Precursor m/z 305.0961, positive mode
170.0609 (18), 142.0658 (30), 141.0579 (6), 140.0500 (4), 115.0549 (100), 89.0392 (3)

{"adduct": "[M+H]+", "candidate_formulas": "C11H19ClF2O5 (-0.3 ppm), C15H16N2O3S (+2.2 ppm), C11H20F3O2PS (+4.8 ppm), C8H17FN2O9 (-9.8 ppm); 59 CHNOPSFCl formulas within 10 ppm", "formula": "C15H16N2O3S", "groups": "amide; sulfone; benzene ring", "smiles": "CS(=O)(=O)C1CN(C(=O)c2c[nH]cc2-c2ccccc2)C1", "instrument": "Bruker timsTOF Pro 2", "collision_energy": "60 eV", "ccs": "170.2"}
